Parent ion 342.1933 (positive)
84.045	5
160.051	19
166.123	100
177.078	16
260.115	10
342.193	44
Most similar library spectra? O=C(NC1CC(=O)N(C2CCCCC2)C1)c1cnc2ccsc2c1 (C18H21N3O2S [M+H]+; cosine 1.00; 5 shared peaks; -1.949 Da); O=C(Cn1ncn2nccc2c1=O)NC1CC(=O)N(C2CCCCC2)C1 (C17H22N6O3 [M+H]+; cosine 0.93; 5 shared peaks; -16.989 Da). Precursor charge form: [M+H]+. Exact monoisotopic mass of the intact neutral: 341.1852. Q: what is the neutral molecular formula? C18H23N5O2. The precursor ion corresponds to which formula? C18H24N5O2+. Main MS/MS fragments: 260.115 C12H14N5O2+, 177.078 C8H9N4O+, 166.123 C10H16NO+, 160.051 C8H6N3O+, 84.045 C4H6NO+. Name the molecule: N-(1-cyclohexyl-5-oxopyrrolidin-3-yl)-1-methyl-1H-1,2,3-benzotriazole-5-carboxamide. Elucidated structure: C1C(NC(=O)c2ccc3c(c2)nnn3C)CC(=O)N1C1CCCCC1. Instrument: Bruker timsTOF Pro 2. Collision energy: 20 eV. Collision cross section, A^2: 191.4.
